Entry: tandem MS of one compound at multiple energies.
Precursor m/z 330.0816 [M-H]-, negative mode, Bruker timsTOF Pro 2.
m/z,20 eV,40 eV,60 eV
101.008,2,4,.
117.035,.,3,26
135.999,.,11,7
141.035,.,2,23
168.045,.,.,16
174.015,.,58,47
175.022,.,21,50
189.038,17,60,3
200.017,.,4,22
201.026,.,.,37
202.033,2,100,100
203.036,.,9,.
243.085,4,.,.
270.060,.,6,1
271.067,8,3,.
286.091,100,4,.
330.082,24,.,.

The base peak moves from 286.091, C16H16NO2S-, at the lowest energy to 202.033, C11H8NOS-, at the highest.
{"formula": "C17H17NO4S", "smiles": "c1cc(-c2ccc(CNC(=O)C3(C(=O)O)CC3)s2)ccc1OC"}
